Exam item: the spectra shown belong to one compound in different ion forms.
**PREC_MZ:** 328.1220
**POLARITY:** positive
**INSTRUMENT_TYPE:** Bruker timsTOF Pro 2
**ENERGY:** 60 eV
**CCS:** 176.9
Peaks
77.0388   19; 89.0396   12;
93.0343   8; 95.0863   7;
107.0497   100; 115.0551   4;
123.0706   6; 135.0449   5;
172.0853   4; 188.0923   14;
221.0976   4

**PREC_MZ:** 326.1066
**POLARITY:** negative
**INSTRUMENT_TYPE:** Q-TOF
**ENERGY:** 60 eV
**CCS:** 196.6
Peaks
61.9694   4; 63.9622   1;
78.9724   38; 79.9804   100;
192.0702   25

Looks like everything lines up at 327.1147 from 328.1220 as [M+H]+, 327.1139 from 326.1066 as [M-H]- neutral.
Neutral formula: C15H21NO5S
Exercise: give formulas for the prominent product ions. from the [M-H]- precursor, 192.0702 C7H14NO3S-, 79.9804 H2NO2S-, 78.9724 HNO2S-, 61.9694 NOS-
Give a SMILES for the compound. O=C(O)c1ccc(CNS(=O)(=O)CCC2CCOCC2)cc1
What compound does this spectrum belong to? 4-{[2-(oxan-4-yl)ethanesulfonamido]methyl}benzoic acid
